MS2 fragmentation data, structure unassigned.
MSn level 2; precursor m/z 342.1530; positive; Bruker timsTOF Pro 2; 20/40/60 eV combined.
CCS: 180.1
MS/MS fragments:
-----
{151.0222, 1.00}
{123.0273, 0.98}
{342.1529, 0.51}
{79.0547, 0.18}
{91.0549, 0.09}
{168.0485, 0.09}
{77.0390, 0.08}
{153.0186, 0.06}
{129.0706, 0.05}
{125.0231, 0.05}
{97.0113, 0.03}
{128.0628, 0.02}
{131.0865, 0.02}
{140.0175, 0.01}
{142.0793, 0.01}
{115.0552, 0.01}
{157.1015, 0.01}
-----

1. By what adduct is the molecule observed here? [M+H]+
2. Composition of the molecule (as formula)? C20H23NO2S
3. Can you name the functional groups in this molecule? amide, benzene ring, thiophene
4. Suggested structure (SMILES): O=C(NCC1(c2ccccc2)CCOCC1)c1sccc1C1CC1
5. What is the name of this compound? 3-cyclopropyl-N-[(4-phenyloxan-4-yl)methyl]thiophene-2-carboxamide
